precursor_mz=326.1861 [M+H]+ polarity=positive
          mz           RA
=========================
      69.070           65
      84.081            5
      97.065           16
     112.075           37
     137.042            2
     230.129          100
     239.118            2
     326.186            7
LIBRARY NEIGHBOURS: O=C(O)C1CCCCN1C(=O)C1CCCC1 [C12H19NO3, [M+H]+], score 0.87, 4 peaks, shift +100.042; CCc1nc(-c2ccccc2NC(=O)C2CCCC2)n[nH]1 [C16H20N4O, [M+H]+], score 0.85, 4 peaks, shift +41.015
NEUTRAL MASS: 325.1790
FORMULA: C19H23N3O2
DIAGNOSTIC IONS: 84.081 = tetrahydropyridinium (piperidine type)
RDBE: 10
NAME: 1-CYCLOPENTANECARBONYL-4-(5-PHENYL-1,2,4-OXADIAZOL-3-YL)PIPERIDINE
SMILES: O=C(C1CCCC1)N1CCC(c2noc(-c3ccccc3)n2)CC1
INSTRUMENT: Orbitrap ID-X
COLLISION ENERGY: NCE 30
